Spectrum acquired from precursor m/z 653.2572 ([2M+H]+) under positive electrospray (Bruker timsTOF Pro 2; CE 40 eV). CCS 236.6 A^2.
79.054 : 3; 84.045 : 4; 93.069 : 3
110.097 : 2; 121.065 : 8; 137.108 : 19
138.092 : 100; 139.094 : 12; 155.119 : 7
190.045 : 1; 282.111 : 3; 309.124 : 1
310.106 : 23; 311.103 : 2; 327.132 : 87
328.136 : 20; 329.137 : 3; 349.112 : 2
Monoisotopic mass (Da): 326.1242
Predicted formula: C16H17F3N2O2
What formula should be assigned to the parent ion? C32H35F6N4O4+
Give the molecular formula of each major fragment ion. 327.132 C16H18F3N2O2+, 138.092 C8H12NO+, 137.108 C8H13N2+
Structure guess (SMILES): C1CC1C1NC(=O)CCC1NC(=O)Cc1cc(F)c(F)cc1F
